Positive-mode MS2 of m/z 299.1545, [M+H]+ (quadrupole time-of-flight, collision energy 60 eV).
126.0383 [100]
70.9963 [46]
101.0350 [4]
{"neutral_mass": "298.1463", "candidate_formulas": "C13H28ClO3P (+2.6 ppm), C11H27N2O3PS (-2.6 ppm), C13H22N4O2S (+2.9 ppm), C16H24FO2P (-8.6 ppm), C17H24ClFO (-9.2 ppm); 27 CHNOPSFCl formulas within 10 ppm", "formula": "C13H22N4O2S", "precursor_ion": "C13H23N4O2S+", "fragments": "126.0383 C6H8NS+, 101.0350 C3H5N2O2+", "smiles": "CCc1nc(CNC(=O)NCC(=O)NCC(C)C)cs1"}
